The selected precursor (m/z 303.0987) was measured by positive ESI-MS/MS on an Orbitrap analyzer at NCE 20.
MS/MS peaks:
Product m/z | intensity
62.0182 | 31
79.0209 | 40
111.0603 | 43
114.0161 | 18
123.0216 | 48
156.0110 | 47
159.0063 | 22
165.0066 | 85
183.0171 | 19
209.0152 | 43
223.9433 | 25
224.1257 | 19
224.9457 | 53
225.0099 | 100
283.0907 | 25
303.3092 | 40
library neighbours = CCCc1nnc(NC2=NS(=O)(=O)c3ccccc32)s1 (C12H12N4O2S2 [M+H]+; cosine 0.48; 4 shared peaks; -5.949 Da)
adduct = [M+H-H2O]+
formula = C13H18F2N2O3S
precursor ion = C13H17F2N2O2S+
